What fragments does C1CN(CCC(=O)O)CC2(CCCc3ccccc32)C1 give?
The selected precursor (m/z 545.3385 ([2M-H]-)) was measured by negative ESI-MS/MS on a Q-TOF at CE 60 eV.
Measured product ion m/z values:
272.166	100
200.145	11
131.086	5
157.103	5
CCS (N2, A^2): 233.2
